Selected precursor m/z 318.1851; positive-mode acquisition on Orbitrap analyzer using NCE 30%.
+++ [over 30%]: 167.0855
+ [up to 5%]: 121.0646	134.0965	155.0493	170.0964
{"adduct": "[M+H]+", "formula": "C22H23NO", "smiles": "N(Cc1ccc(-c2ccccc2)cc1)C(C)C(O)c1ccccc1", "name": "2-[([1,1'-biphenyl]-4-ylmethyl)amino]-1-phenyl-1-propanol"}
